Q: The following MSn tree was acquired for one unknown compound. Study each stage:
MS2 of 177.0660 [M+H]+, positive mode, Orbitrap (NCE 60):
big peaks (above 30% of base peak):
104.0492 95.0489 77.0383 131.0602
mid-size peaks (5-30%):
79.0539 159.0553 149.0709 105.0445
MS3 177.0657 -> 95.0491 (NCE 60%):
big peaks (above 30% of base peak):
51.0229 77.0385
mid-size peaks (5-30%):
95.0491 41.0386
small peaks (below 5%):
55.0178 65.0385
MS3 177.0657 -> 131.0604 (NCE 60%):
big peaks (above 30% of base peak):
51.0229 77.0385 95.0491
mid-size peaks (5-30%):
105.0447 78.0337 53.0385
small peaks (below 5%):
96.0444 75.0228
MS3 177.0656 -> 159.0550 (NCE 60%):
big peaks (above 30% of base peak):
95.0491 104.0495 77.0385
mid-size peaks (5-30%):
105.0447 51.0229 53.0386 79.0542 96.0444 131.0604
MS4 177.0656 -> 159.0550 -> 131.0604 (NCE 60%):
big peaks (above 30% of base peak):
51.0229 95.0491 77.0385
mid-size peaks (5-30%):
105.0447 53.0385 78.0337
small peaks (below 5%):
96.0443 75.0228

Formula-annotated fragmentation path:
C9H9N2O2+ -(CH2O2)-> C8H7N2+
C9H9N2O2+ -(H2O)-> C9H7N2O+ -(CO)-> C8H7N2+
- Assigned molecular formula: C9H8N2O2
- Translate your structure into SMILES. Cc1ccn2cnc(C(=O)O)c2c1
